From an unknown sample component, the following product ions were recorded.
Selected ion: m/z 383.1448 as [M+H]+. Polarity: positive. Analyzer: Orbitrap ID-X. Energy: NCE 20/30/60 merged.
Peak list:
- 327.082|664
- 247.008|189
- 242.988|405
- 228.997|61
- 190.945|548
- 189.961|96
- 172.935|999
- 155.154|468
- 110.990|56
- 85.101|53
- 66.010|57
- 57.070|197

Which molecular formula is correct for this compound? C17H27BrN4O. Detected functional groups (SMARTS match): amide; nitrile; pyrazole; aryl bromide. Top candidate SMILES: C(#N)CCN(CC(CC)CC)C(=O)c1nn(C(C)(C)C)cc1Br.
